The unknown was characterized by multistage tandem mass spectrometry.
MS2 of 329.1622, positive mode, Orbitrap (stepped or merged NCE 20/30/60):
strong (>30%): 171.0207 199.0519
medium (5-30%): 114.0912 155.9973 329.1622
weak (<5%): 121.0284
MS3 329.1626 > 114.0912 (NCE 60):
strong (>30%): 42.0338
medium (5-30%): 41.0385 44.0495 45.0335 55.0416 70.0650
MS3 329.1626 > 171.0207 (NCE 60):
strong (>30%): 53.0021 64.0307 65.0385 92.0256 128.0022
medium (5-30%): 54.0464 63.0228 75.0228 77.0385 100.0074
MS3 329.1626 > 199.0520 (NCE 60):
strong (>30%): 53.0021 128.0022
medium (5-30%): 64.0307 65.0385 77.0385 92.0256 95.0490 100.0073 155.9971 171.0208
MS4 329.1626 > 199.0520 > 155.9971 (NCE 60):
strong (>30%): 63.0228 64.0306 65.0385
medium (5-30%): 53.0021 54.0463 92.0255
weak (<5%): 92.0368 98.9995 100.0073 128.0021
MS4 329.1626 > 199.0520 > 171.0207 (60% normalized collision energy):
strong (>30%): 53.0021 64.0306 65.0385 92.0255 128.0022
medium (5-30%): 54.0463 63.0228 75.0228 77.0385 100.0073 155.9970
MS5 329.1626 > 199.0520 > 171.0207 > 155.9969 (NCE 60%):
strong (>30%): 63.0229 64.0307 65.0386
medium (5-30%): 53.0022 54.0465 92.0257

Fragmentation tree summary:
C16H26ClN2O3+ -(C10H14ClNO2)-> C6H12NO+
C16H26ClN2O3+ -(C8H18N2O)-> C8H8ClO2+
C16H26ClN2O3+ -(C6H14N2O)-> C10H12ClO2+ -(C3H7)-> C7H5ClO2+
C16H26ClN2O3+ -(C6H14N2O)-> C10H12ClO2+ -(C2H4)-> C8H8ClO2+ -(CH3)-> C7H5ClO2+
ADDUCT: [M+H]+
FORMULA: C16H25ClN2O3
SMILES: CCOc1c(Cl)cc(CNCCN2CCOCC2)cc1OC
NAME: N-(3-chloro-4-ethoxy-5-methoxybenzyl)-2-(morpholin-4-yl)ethanamine
